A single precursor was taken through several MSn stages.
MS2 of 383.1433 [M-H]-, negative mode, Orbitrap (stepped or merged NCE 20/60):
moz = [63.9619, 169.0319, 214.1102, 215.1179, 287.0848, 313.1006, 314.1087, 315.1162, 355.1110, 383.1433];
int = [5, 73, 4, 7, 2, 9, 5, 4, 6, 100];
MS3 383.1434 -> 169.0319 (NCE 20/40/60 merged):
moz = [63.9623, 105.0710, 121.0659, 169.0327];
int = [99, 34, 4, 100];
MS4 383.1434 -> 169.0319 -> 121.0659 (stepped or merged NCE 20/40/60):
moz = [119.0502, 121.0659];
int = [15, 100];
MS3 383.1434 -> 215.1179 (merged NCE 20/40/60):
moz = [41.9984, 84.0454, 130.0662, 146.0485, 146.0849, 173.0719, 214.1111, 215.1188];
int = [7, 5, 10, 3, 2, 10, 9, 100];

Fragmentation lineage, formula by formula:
C21H23N2O3S- -(C13H14N2O)-> C8H9O2S- -(OS)-> C8H9O-
C21H23N2O3S- -(C8H8O2S)-> C13H15N2O-
Provide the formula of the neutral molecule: C21H24N2O3S. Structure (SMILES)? Cc1ccc(S(=O)(=O)Nc2ccc3c(c2)CCCN3C(=O)C2CC2)cc1C.
